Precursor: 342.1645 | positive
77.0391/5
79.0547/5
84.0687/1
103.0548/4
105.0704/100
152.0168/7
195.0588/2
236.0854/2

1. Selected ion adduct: [M+H]+
2. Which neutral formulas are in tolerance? C14H18F3N7 (-1.0 ppm), C19H23N3OS (+3.0 ppm), C16H27N3OS2 (-6.8 ppm); 44 CHNOPSFCl formulas within 10 ppm
3. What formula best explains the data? C19H23N3OS
4. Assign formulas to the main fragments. 152.0168 C7H6NOS+; 105.0704 C8H9+; 103.0548 C8H7+; 79.0547 C6H7+; 77.0391 C6H5+
5. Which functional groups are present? amide, tertiary amine, benzene ring, piperazine, thiazole
6. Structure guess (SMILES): Cc1ccccc1CN1CCN(C(=O)c2csc(C3CC3)n2)CC1
7. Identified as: 1-(2-cyclopropyl-1,3-thiazole-4-carbonyl)-4-[(2-methylphenyl)methyl]piperazine
8. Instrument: Bruker timsTOF Pro 2
9. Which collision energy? 40 eV
10. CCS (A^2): 188.2
